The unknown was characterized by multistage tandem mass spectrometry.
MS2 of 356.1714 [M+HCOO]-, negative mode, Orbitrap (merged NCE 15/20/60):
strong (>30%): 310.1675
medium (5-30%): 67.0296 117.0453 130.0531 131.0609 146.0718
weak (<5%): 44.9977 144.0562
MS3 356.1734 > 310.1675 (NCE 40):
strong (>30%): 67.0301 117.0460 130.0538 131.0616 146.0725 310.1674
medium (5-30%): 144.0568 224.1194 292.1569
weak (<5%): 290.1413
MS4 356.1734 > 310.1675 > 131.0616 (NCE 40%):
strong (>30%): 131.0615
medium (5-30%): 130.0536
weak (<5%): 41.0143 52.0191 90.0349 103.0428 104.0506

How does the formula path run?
C18H22N5O3- -(CH2O2)-> C17H20N5O- -(C9H13N3O)-> C8H7N2-
Q: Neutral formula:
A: C17H21N5O
Q: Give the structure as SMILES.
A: c1cc(CNC2CC(Cn3cccn3)CC2O)c2[nH]ncc2c1
Q: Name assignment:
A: rac-(1R,2R)-2-{[(1H-indazol-7-yl)methyl]amino}-4-[(1H-pyrazol-1-yl)methyl]cyclopentan-1-ol
